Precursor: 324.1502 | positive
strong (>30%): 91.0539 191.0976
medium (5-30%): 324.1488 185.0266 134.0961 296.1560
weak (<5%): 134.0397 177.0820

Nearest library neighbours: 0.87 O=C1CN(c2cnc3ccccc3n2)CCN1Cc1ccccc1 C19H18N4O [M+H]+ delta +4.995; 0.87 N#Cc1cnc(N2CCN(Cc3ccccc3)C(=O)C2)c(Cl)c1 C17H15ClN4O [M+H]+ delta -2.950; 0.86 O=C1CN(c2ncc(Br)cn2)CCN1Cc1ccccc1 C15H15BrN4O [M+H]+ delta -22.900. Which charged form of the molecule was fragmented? [M+H]+. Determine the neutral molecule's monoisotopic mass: 323.1434. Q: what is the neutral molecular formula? C19H18FN3O. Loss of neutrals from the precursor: CO (carbon monoxide) to 296.1560. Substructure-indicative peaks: 91.0539 = benzyl/tropylium. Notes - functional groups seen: lactam; tertiary amine; nitrile; benzene ring; piperazine; aryl fluoride. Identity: 4-[(4-Benzyl-3-oxopiperazin-1-yl)methyl]-3-fluorobenzonitrile. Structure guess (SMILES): N#Cc1ccc(CN2CCN(Cc3ccccc3)C(=O)C2)c(F)c1. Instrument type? Orbitrap ID-X. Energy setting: NCE 30.
